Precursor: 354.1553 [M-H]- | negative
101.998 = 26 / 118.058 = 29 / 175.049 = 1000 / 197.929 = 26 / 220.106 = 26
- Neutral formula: C16H20F3N5O
- Structure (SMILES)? Cc1cc(C(F)(F)F)cc(NCC2CC(c3nnc(C)[nH]3)CC2O)n1
- Instrument: Bruker timsTOF Pro 2
- Energy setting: 60 eV
- Collision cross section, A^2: 204.3
